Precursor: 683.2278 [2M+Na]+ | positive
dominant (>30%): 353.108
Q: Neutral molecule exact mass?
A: 330.1191
Q: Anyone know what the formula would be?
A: C15H17F3N2O3
Q: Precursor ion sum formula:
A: C30H34F6N4NaO6+
Q: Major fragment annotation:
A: 353.108 C15H17F3N2NaO3+
Q: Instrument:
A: Bruker timsTOF Pro 2
Q: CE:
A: 60 eV
Q: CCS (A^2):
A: 245.1
